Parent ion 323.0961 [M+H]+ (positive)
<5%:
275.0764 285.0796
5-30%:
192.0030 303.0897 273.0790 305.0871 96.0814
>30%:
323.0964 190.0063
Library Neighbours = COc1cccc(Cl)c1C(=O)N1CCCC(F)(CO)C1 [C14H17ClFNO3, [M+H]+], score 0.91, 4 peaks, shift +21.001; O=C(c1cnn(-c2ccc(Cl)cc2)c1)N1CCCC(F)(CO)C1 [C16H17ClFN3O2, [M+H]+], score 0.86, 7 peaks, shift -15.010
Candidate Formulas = C16H16ClFN2O2 (+1.2 ppm), C10H16F5N2O2P (+5.8 ppm), C8H13F2N8O2P (+6.5 ppm), C13H14N4O6 (-7.8 ppm), C9H10F4N8O (-7.9 ppm); 70 CHNOPSFCl formulas within 10 ppm
Formula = C16H16ClFN2O2
Fragments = 303.0897 C16H16ClN2O2+, 273.0790 C15H14ClN2O+, 96.0814 C6H10N+
Smiles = O=C(c1ccc(Cl)c2cccnc12)N1CCCC(F)(CO)C1
Instrument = Bruker timsTOF Pro 2
Collision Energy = 20 eV
Ccs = 168.2
